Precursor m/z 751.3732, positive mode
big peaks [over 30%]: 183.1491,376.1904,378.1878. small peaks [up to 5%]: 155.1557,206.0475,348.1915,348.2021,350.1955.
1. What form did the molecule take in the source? [2M+H]+
2. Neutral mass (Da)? 375.1826
3. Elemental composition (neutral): C19H26ClN5O
4. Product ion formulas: 376.1904 C19H27ClN5O+, 206.0475 C10H9ClN3+, 183.1491 C10H19N2O+
5. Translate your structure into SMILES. CC(C)CN1CCN(Cc2nnc(-c3ccc(Cl)cc3)n2C)C(C)C1=O
6. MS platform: Bruker timsTOF Pro 2
7. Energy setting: 40 eV
8. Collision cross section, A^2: 271.7
